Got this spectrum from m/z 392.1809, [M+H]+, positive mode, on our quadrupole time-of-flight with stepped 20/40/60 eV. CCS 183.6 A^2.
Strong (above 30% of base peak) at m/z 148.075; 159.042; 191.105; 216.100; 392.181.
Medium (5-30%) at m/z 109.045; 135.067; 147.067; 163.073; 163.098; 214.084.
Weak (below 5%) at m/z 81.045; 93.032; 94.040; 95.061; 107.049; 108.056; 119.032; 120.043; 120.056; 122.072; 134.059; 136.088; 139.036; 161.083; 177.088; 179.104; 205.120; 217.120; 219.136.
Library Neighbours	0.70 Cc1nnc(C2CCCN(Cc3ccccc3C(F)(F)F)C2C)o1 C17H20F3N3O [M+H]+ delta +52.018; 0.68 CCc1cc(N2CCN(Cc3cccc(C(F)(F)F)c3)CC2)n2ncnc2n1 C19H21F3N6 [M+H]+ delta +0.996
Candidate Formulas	C12H28ClF2N7OS (+0.9 ppm), C18H20F3N7 (+1.0 ppm), C12H31ClFN7S2 (-4.8 ppm), C16H30Cl2F3N3 (-8.3 ppm); 99 CHNOPSFCl formulas within 10 ppm
Formula	C18H20F3N7
Precursor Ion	C18H21F3N7+
Fragments	216.100 C11H13F3N+; 159.042 C8H6F3+; 109.045 C7H6F+
Smiles	n1cnc(N2CCCN(Cc3ccc(C(F)(F)F)cc3)CC2)c2nnn(C)c12
